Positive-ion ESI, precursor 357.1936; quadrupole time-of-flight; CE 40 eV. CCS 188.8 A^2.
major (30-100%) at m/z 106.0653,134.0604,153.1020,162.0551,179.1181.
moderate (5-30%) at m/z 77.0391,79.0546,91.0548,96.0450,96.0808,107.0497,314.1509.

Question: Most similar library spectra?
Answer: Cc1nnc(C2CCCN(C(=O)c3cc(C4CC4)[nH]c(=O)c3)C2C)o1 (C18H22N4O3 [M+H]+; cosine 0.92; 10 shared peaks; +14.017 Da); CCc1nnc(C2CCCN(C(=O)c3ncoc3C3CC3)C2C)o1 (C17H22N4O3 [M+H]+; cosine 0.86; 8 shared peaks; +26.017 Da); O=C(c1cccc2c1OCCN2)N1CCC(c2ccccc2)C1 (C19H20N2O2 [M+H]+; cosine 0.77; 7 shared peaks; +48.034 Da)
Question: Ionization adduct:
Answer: [M+H]+
Question: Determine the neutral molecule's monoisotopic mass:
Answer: 356.1848
Question: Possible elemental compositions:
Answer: C19H24N4O3 (+4.2 ppm), C14H30F2N4S2 (-4.7 ppm), C16H25F5N2O (-6.7 ppm), C24H24N2O (-7.1 ppm); 49 CHNOPSFCl formulas within 10 ppm
Question: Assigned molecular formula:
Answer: C19H24N4O3
Question: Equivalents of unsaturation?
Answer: 10
Question: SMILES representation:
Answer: c1c(C(=O)N2CCCC(c3nnc(CC)o3)C2C)cc(=O)[nH]c1C1CC1
